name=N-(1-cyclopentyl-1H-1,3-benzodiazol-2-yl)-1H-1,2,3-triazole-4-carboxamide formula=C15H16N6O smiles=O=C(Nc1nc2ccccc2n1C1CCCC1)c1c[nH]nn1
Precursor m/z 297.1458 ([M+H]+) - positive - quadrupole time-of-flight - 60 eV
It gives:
160.0515 (55), 146.0724 (95), 144.0563 (60), 134.0723 (23), 133.0641 (21), 132.0569 (24), 131.0611 (8), 129.0456 (27), 119.0611 (100), 118.0536 (59), 117.0459 (17), 105.0456 (10), 102.0348 (9), 96.0201 (35), 92.0505 (34), 90.0351 (17)
